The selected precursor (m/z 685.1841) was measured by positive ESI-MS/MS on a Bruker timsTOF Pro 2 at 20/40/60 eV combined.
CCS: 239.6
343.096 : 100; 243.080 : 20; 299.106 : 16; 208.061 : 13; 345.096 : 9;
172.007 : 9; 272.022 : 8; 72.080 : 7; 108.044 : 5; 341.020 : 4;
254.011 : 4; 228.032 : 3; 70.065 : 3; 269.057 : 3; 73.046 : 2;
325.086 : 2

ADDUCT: [2M+H]+
FORMULA: C14H18N2O6S
FRAGMENTS: 343.096 C14H19N2O6S+, 299.106 C13H19N2O4S+, 243.080 C10H15N2O3S+, 208.061 C10H10NO4+, 172.007 C6H6NO3S+
DIAGNOSTIC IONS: 70.065 = pyrrolinium (proline/pyrrolidine immonium)
SMILES: N(C(=O)C(C)C(=O)O)c1cc(S(=O)(=O)N2CCCC2)ccc1O
NAME: 2-{[2-hydroxy-5-(pyrrolidine-1-sulfonyl)phenyl]carbamoyl}-2-methylacetic acid
